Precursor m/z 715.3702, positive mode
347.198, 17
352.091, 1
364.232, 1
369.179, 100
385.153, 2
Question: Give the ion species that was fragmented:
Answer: [2M+Na]+
Question: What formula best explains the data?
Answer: C19H26N2O4
Question: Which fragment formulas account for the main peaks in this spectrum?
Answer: 369.179 C19H26N2NaO4+
Question: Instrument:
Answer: Bruker timsTOF Pro 2
Question: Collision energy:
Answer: 20 eV
Question: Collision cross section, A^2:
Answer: 259.4
